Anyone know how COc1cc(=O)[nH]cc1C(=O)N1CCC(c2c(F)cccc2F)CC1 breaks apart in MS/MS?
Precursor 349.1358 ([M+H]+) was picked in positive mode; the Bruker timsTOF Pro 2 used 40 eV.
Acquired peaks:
above 30% of base peak: m/z 152.0349, 154.0506, 198.1097
5-30%: m/z 125.0235, 127.0359, 136.0397, 196.0941, 349.1363
